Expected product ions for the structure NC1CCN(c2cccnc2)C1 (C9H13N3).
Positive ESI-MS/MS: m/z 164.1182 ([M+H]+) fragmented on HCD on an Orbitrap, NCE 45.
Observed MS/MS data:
[78.0336, 19]
[105.0445, 24]
[107.0602, 74]
[119.0602, 42]
[121.0759, 37]
[132.0681, 19]
[147.0916, 74]
[164.1183, 100]
